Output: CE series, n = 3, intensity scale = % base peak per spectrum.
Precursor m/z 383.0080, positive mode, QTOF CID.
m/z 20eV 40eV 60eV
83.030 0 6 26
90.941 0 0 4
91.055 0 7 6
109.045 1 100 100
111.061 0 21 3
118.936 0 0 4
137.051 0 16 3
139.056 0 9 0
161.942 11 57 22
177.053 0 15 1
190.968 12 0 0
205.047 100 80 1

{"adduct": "[M+H]+", "fragments": "205.047 C9H8F3O2+; 190.968 C5H4ClN2O2S+; 177.053 C8H8F3O+; 161.942 C4HClNO2S+", "formula": "C13H10ClF3N2O4S", "smiles": "COc1cccc(OC(F)(F)F)c1CNC(=O)c1snc(O)c1Cl"}
